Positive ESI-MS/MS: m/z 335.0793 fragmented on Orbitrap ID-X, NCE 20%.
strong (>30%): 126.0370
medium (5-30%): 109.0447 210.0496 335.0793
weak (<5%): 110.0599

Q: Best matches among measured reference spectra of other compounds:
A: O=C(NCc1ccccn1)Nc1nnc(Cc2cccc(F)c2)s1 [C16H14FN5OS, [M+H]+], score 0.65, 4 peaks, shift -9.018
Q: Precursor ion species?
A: [M+H]+
Q: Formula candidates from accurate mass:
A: C15H15FN4S2 (-0.6 ppm), C8H17Cl2FN6O3 (-0.9 ppm), C15H7FN8O (-2.0 ppm), C12H13F3N4O2S (+2.7 ppm), C10H24ClN2O2PS2 (+4.5 ppm); 48 CHNOPSFCl formulas within 5 ppm
Q: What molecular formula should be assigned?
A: C15H15FN4S2
Q: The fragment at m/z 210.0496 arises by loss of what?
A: C6H7NS
Q: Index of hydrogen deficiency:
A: 10
Q: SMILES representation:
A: Cc1ccsc1CNn1cnnc1SCc1ccccc1F
